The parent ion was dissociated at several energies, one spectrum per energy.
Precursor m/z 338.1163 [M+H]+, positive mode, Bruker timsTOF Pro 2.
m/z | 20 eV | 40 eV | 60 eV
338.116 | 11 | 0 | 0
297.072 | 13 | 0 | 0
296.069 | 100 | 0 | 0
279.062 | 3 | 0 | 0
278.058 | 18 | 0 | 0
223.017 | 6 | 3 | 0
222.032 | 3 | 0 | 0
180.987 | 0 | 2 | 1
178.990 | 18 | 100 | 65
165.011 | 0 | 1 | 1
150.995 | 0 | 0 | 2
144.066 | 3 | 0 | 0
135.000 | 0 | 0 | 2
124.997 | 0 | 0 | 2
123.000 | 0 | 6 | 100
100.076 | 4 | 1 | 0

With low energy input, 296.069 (C14H15ClNO4+) is the prominent product ion; with high energy input, 123.000 (C7H4Cl+) is.
formula: C17H20ClNO4
smiles: CC(C)OCC1CN(C(=O)c2oc3ccccc3c2Cl)CCO1
